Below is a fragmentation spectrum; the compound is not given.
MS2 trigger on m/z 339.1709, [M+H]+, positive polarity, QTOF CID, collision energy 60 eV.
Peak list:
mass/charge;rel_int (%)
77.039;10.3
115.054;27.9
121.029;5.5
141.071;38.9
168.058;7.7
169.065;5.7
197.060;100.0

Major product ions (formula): 197.060 C13H9O2+, 169.065 C12H9O+, 168.058 C12H8O+, 141.071 C11H9+, 77.039 C6H5+. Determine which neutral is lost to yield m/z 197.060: C7H14N2O. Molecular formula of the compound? C20H22N2O3. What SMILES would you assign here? O=C(c1ccccc1Oc1ccccc1)N1CCN2CC(O)CC2C1. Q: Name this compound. (7R,8aS)-2-(2-phenoxybenzoyl)-octahydropyrrolo[1,2-a]pyrazin-7-ol.
